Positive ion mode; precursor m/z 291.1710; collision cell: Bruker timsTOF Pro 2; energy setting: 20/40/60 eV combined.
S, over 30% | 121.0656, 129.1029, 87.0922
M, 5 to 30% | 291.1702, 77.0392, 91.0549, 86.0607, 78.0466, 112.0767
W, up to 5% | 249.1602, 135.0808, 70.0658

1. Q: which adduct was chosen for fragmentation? [M+H]+
2. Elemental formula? C16H22N2O3
3. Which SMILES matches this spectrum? COc1ccc(CCC(=O)N2CCN(C(C)=O)CC2)cc1
